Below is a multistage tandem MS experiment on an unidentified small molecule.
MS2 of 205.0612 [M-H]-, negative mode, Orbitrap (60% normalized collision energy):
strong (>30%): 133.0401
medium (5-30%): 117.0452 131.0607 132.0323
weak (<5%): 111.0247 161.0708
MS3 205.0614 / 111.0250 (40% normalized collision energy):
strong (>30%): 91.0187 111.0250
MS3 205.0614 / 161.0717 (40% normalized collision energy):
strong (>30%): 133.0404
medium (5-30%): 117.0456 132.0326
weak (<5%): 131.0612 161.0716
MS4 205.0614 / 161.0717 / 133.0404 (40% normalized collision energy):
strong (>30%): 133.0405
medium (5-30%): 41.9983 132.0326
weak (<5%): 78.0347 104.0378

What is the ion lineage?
C10H9N2O3-, minus CO2 gives C9H9N2O-, minus C2H4 gives C7H5N2O-
Formula: C10H10N2O3
Smiles: CCn1c(=O)[nH]c2ccc(C(=O)O)cc21
